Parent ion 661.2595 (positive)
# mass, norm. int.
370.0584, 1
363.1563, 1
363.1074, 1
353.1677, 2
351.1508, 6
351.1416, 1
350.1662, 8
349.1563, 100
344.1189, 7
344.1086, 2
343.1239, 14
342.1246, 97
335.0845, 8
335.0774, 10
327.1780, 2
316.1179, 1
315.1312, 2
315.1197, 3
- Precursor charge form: [2M+Na]+
- Based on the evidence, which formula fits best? C16H21N3O2S
- Instrument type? Bruker timsTOF Pro 2
- CE: 20 eV
- Collision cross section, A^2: 253.4
